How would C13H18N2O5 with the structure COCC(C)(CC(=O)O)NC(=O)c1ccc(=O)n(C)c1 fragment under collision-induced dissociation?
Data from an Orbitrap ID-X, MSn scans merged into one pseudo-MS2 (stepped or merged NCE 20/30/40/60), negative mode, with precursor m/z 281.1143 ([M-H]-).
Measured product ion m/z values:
strong (>30%): 41.9983 [CNO-]
medium (5-30%): 108.0456 [C6H6NO-] 151.0508 [C7H7N2O2-] 205.0982 [C11H13N2O2-] 249.0878 [C12H13N2O4-] 281.1138 [C13H17N2O5-]
weak (<5%): 133.0408 [C7H5N2O-]
